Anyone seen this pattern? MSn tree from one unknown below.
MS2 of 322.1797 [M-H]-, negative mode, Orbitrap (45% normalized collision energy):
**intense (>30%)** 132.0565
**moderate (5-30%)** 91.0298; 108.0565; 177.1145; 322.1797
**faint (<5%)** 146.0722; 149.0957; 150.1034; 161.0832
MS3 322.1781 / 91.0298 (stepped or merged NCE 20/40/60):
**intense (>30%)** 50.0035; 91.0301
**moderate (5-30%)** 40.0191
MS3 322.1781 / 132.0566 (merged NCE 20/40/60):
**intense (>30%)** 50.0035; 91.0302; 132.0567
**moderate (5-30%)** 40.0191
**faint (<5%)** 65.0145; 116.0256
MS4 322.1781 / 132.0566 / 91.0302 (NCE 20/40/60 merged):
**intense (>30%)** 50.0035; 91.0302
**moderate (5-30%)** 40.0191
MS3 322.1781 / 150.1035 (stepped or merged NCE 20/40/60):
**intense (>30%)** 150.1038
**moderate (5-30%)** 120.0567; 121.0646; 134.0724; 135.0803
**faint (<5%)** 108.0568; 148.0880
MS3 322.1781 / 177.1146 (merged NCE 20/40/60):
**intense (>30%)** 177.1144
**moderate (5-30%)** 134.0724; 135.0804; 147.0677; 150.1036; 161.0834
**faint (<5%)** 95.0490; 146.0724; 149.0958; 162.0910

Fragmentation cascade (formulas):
C17H20N7-, minus C12H17N5 gives C5H3N2-
C17H20N7-, minus C10H14N4 gives C7H6N3-, minus C2H3N gives C5H3N2-
C17H20N7-, minus C9H8N4 gives C8H12N3-
C17H20N7-, minus C8H7N3 gives C9H13N4-
{"formula": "C17H21N7", "smiles": "Cc1nc(C2CN(C)CC23CN(c2ccc(C#N)c(C)n2)C3)n[nH]1"}
